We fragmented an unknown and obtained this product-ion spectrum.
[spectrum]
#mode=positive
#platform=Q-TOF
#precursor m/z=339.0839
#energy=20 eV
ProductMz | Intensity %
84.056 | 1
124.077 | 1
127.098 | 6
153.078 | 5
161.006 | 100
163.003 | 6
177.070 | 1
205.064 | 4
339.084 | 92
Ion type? [M+H]+. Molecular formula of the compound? C15H18N2O3S2. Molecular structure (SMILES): NS(=O)(=O)CC1CCN(C(=O)c2cc3ccccc3s2)CC1.
